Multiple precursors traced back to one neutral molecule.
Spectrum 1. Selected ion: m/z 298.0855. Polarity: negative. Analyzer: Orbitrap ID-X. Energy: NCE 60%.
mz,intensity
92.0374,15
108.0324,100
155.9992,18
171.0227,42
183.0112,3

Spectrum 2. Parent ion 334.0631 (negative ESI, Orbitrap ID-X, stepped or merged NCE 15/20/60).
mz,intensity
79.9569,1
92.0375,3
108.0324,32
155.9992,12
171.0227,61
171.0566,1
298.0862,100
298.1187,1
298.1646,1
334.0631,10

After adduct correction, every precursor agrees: 299.0928 from 298.0855 as [M-H]-; 299.0937 from 334.0631 as [M+Cl]-.
FORMULA: C12H17N3O4S
FRAGMENTS: from the [M-H]- precursor, 171.0227 C6H7N2O2S-, 155.9992 C5H4N2O2S-, 108.0324 C5H4N2O-, 92.0374 C5H4N2-
SMILES: CS(=O)(=O)c1ccc(NC(=O)NC2CCOCC2)cn1
